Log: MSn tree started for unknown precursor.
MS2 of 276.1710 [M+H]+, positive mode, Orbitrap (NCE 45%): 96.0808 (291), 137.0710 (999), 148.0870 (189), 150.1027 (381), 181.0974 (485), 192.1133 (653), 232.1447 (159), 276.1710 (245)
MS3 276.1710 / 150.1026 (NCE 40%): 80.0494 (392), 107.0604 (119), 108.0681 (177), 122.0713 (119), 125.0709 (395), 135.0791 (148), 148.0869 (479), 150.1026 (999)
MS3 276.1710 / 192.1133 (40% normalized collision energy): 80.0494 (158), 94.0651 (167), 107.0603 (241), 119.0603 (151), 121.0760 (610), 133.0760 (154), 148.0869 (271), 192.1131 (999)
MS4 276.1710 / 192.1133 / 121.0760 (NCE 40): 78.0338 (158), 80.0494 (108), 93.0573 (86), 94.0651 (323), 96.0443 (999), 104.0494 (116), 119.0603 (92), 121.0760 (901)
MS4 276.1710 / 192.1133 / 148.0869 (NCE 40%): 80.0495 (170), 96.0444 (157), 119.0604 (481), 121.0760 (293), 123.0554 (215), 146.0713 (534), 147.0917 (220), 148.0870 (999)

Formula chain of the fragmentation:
C15H22N3O2+, minus C7H10O2 gives C8H12N3+
C15H22N3O2+, minus C5H8O gives C10H14N3O+, minus C3H5NO gives C7H9N2+
C15H22N3O2+, minus C5H8O gives C10H14N3O+, minus C2H4O gives C8H10N3+
formula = C15H21N3O2
smiles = CN(C(=O)CC1CC1)c1ccc(N2CCOCC2)nc1
